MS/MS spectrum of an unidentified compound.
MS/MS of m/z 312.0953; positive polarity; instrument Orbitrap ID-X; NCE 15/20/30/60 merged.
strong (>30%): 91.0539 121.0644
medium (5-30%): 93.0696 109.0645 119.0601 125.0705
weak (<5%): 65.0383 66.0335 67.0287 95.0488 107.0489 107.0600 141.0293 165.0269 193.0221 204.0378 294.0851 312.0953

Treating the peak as [M+H]+ leaves a neutral of 312.0953 - 1.0073 = 311.0880 Da.
Formula: C14H12F3N3O2, -0.4 ppm, RDBE 9 (one of 27 candidates at 5 ppm).
Fragment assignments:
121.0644 C8H9O+, loss of C6H4F3N3O
109.0645 C7H9O+, loss of C7H4F3N3O
93.0696 C7H9+, loss of C7H4F3N3O2
91.0539 C7H7+, loss of C7H6F3N3O2; benzyl/tropylium
Compound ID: N-[(2-methoxyphenyl)methyl]-4-(trifluoromethyl)pyrimidine-2-carboxamide; molecular formula C14H12F3N3O2; SMILES COc1ccccc1CNC(=O)c1nccc(C(F)(F)F)n1
